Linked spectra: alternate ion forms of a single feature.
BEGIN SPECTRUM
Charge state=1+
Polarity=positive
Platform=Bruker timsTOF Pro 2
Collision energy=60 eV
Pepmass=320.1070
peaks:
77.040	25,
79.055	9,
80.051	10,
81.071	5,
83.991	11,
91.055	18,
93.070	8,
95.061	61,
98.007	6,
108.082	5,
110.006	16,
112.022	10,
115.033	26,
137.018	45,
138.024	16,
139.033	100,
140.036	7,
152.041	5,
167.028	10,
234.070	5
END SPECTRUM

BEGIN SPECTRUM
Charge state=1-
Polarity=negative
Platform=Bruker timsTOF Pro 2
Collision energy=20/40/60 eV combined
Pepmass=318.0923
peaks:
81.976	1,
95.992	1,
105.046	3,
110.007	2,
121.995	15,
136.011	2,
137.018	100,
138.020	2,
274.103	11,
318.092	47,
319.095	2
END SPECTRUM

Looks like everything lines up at 319.0997 from 320.1070 as [M+H]+, 319.0996 from 318.0923 as [M-H]- neutral.
1. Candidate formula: C15H17N3O3S
2. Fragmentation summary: from the [M+H]+ precursor, 167.028 C7H7N2OS+, 139.033 C6H7N2S+, 137.018 C6H5N2S+, 91.055 C7H7+, 77.040 C6H5+
3. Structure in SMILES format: Cc1cn2cc(C(=O)N3CC(C(=O)O)C(C4CC4)C3)sc2n1
